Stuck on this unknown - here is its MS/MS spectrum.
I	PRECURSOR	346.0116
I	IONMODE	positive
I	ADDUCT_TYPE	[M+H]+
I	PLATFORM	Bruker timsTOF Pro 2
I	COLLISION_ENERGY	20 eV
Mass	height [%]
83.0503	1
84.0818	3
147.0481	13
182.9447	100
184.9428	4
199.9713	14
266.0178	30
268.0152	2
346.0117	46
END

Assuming [M+H]+, what neutral mass results? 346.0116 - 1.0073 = 345.0043 Da.
Allowing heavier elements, C13H16BrNO3S fits at +2.6 ppm (RDBE 6).
Subformula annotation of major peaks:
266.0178 C12H13BrNO+, loss of CH4O2S
199.9713 C7H7BrNO+, loss of C6H10O2S
182.9447 C7H4BrO+, loss of C6H13NO2S
147.0481 C6H11O2S+, loss of C7H6BrNO
84.0818 C5H10N+, loss of C8H7BrO3S
Q: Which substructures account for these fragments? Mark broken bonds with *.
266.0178 *CC1(CNC(=O)c2ccc(Br)cc2)CC1
199.9713 *NC(=O)c1ccc(Br)cc1
182.9447 *C(=O)c1ccc(Br)cc1
147.0481 *CC1(CS(C)(=O)=O)CC1
These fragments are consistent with 4-bromo-N-{[1-(methanesulfonylmethyl)cyclopropyl]methyl}benzamide, C13H16BrNO3S (CS(=O)(=O)CC1(CNC(=O)c2ccc(Br)cc2)CC1).
